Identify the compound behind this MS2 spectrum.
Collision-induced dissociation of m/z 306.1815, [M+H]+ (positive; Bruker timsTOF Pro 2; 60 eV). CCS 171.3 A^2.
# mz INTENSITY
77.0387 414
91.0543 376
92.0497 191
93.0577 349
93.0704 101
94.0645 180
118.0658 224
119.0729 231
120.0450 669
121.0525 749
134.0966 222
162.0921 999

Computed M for [M+H]+: 306.1815 - 1.0073 = 305.1742
15 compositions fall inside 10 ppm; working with C16H23N3O3 (+0.9 ppm; RDBE 7).
Explaining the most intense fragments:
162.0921 C10H12NO+, loss of C6H12N2O2
121.0525 C7H7NO+, loss of C9H17N2O2
120.0450 C7H6NO+, loss of C9H18N2O2
91.0543 C7H7+, loss of C9H17N3O3
77.0387 C6H5+, loss of C10H19N3O3
So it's Cc1cc(C(=O)N2CCCC(O)(C(N)=O)C2)c(C)n1C1CC1, which fits C16H23N3O3.
